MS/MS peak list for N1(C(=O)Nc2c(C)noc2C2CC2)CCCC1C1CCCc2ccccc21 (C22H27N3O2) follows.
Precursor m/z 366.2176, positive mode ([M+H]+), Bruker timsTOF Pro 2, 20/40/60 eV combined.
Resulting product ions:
strong (>30%): 228.1391 [C15H18NO+]
medium (5-30%): 129.0702 [C10H9+] 117.0702 [C9H9+] 366.2186 [C22H28N3O2+] 143.0859 [C11H11+] 131.0858 [C10H11+] 128.0623 [C10H8+] 210.1280 [C15H16N+] 100.0760 [C5H10NO+]
weak (<5%): 91.0546 [C7H7+] 141.0702 [C11H9+] 115.0545 [C9H7+] 200.1441 [C14H18N+] 183.1150 211.1198 98.0604 [C5H8NO+]
